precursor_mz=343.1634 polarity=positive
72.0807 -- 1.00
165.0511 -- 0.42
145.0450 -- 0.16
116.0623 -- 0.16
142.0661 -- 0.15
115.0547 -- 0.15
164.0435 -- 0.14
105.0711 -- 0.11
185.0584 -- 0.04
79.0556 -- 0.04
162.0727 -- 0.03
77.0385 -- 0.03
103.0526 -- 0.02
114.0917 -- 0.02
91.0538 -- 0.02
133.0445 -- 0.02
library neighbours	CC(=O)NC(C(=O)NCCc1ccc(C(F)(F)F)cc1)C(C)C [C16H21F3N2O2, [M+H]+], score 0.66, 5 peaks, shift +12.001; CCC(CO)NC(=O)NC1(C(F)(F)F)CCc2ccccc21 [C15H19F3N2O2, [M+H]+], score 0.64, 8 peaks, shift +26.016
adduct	[M+H]+
formula	C17H21F3N2O2
precursor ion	C17H22F3N2O2+
fragments	165.0511 C10H7F2+; 145.0450 C10H6F+; 72.0807 C4H10N+
smiles	CC(=O)NC(C(=O)NC1CC1c1ccccc1C(F)(F)F)C(C)C
instrument	Bruker timsTOF Pro 2
collision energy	60 eV
ccs	176.6
